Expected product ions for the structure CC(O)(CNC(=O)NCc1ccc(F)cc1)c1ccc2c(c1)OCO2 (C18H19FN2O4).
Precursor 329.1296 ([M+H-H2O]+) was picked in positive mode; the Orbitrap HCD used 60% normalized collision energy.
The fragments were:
42.0336|4 [C2H4N+]
56.0492|27 [C3H6N+]
79.0539|4 [C6H7+]
91.0539|2 [C7H7+]
93.0696|4 [C7H9+]
95.0488|4 [C6H7O+]
103.0539|100 [C8H7+]
105.0696|4 [C8H9+]
107.0487|4 [C7H7O+]
109.0445|69 [C7H6F+]
120.0804|46 [C8H10N+]
121.0646|2 [C8H9O+]
131.0488|94 [C9H7O+]
133.0520|5 [C8H7NO+]
135.0438|4 [C8H7O2+]
148.0754|31 [C9H10NO+]
161.0595|6 [C10H9O2+]
163.0626|14 [C9H9NO2+]
178.0862|50 [C10H12NO2+]
